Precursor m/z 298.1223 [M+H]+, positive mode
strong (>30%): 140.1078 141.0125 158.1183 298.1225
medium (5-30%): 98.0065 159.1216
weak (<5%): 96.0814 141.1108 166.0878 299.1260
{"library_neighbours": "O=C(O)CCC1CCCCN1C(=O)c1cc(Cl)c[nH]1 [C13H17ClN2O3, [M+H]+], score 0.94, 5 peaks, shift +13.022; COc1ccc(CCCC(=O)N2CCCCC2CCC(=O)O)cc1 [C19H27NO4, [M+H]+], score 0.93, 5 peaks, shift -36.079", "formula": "C13H19N3O3S", "groups": "carboxylic acid, urea, piperidine, thiazole", "smiles": "O=C(O)CCC1CCCN(C(=O)NCc2cscn2)C1", "instrument": "Bruker timsTOF Pro 2", "collision_energy": "20 eV", "ccs": "164.6"}
